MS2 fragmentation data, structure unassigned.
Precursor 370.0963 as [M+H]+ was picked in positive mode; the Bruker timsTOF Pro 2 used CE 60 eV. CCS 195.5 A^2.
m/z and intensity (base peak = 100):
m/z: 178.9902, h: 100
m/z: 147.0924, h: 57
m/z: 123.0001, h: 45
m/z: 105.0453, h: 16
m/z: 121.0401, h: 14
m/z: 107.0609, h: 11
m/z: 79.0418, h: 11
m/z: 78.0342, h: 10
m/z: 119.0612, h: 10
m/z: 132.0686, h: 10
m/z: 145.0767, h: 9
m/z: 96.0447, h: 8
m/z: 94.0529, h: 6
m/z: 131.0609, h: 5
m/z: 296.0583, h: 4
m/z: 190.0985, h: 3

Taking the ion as [M+H]+, the neutral mass is 370.0963 - 1.0073 = 369.0890 Da.
Of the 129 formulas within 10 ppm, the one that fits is C19H16ClN3O3 (+2.7 ppm, RDBE 13).
MS2 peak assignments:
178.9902 C9H4ClO2+, loss of C10H13N3O
147.0924 C9H11N2+, loss of C10H6ClNO3
123.0001 C7H4Cl+, loss of C12H13N3O3
121.0401 C6H5N2O+, loss of C13H12ClNO2
119.0612 C7H7N2+, loss of C12H10ClNO3
107.0609 C6H7N2+, loss of C13H10ClNO3
105.0453 C6H5N2+, loss of C13H12ClNO3
79.0418 C5H5N+, loss of C14H12ClN2O3
78.0342 C5H4N+, loss of C14H13ClN2O3
Output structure O=C(NC1CCCN(c2cccnc2)C1=O)c1cc2cc(Cl)ccc2o1, formula C19H16ClN3O3.
